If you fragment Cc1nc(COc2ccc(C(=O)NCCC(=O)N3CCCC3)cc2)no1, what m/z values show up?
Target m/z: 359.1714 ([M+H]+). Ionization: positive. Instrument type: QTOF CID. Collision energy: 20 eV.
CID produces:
-----
m/z=217.061; rel=100; id=C11H9N2O3+
m/z=288.098; rel=98; id=C14H14N3O4+
m/z=359.172; rel=48; id=C18H23N4O4+
m/z=126.092; rel=18; id=C7H12NO+
m/z=72.082; rel=10; id=C4H10N+
-----
